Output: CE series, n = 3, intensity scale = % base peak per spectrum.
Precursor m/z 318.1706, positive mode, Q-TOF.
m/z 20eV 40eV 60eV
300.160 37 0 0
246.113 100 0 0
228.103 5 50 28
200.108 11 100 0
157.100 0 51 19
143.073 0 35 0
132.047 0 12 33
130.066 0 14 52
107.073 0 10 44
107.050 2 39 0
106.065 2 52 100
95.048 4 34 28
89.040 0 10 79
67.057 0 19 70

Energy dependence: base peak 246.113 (C14H16NO3+) at low CE -> 106.065 (C7H8N+) at high CE.
ADDUCT	[M+H]+
FORMULA	C18H23NO4
SMILES	C1CC(C(=O)O)CC1C(=O)Nc1cccc(COCC2CC2)c1
